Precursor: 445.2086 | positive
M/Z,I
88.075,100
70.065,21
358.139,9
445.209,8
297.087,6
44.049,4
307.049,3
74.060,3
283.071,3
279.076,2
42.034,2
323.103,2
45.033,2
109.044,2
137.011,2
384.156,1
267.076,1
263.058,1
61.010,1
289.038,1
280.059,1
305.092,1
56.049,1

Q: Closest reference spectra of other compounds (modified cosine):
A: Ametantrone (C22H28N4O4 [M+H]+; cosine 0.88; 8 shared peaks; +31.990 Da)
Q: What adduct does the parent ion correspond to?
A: [M+H]+
Q: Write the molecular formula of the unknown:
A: C22H28N4O6
Q: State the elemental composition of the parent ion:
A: C22H29N4O6+
Q: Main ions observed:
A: 358.139 C18H20N3O5+; 297.087 C16H13N2O4+; 88.075 C4H10NO+; 70.065 C4H8N+; 44.049 C2H6N+
Q: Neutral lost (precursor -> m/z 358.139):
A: C4H9NO
Q: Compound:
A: mitoxantrone
Q: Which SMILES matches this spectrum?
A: O=C1c2c(O)ccc(O)c2C(=O)c2c(NCCNCCO)ccc(NCCNCCO)c21
Q: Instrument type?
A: Orbitrap ID-X, MSn scans merged into one pseudo-MS2
Q: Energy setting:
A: NCE 20/30/40/60 merged
